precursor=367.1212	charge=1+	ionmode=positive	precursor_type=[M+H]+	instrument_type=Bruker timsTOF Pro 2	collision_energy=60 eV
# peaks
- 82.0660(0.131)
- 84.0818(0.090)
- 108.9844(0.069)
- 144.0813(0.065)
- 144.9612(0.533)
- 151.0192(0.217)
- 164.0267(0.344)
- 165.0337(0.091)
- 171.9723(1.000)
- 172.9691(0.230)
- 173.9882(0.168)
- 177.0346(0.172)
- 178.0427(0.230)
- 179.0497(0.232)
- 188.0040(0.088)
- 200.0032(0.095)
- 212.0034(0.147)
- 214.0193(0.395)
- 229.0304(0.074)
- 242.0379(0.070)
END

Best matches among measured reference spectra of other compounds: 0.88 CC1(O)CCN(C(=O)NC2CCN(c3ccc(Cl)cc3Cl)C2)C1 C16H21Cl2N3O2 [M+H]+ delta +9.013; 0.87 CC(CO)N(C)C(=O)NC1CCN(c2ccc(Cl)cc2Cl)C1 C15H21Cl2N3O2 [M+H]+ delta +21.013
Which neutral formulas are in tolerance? C18H23Cl2F3 (+2.8 ppm), C16H20Cl2N6 (+3.5 ppm), C11H25ClF2N4OS2 (+3.5 ppm); 124 CHNOPSFCl formulas within 10 ppm
State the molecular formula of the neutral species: C16H20Cl2N6
Fragmentation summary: 214.0193 C10H10Cl2N+; 179.0497 C10H10ClN+; 171.9723 C7H4Cl2N+; 164.0267 C9H7ClN+; 144.9612 C6H3Cl2+
Structure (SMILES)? Clc1ccc(N2CCCN(Cc3nnnn3C3CC3)CC2)cc1Cl
